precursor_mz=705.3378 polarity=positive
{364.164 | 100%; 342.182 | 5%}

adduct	[2M+Na]+
formula	C19H23N3O3
fragments	364.164 C19H23N3NaO3+
instrument	Bruker timsTOF Pro 2
collision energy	40 eV
ccs	270.2
